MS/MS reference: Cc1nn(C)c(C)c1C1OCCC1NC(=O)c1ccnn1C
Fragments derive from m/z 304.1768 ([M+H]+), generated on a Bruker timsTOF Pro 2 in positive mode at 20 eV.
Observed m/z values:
- Dominant (above 30% of base peak): 111.0921 [C6H11N2+], 194.0930 [C9H12N3O2+], 304.1771 [C15H22N5O2+]
- Intermediate (5-30%): 83.0605 [C4H7N2+], 109.0398 [C5H5N2O+], 112.0396 [C5H6NO2+], 150.1030 [C8H12N3+], 178.1346 [C10H16N3+], 179.1184 [C10H15N2O+], 286.1668 [C15H20N5O+]
- Minor (below 5%): 123.0921 [C7H11N2+], 151.0866 [C8H11N2O+], 176.0825 [C9H10N3O+], 204.1141 [C11H14N3O+], 274.1657 [C14H20N5O+]
CCS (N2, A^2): 172.7
